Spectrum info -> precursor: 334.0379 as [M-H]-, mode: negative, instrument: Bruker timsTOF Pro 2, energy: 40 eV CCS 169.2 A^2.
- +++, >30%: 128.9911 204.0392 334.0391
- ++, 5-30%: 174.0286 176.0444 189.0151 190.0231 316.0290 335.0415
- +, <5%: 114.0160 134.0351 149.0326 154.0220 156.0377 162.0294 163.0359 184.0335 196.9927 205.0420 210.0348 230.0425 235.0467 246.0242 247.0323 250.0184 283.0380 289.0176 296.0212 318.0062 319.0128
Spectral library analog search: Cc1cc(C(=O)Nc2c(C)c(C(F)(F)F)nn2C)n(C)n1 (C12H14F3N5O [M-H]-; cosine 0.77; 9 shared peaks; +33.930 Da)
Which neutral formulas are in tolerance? C13H10ClF4N3O (+1.0 ppm), C10H7FN9O2P (+2.2 ppm), C9H18ClNO8S (+3.0 ppm), C11H9F4N5OS (-3.6 ppm), C13H7F2N5O4 (-4.3 ppm); 91 CHNOPSFCl formulas within 10 ppm
Identify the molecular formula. C13H10ClF4N3O
What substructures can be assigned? amide, benzene ring, pyrazole, trifluoromethyl, aryl fluoride, aryl chloride
SMILES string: Cc1c(C(F)(F)F)nn(C)c1NC(=O)c1ccc(F)c(Cl)c1
